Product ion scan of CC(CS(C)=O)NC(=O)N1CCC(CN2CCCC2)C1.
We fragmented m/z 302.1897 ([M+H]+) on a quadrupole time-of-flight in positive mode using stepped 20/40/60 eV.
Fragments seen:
m_z: [84.081, 155.155, 181.134, 238.192, 284.179, 302.190]
ab: [45, 100, 23, 29, 3, 20]
Ion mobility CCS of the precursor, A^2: 165.5
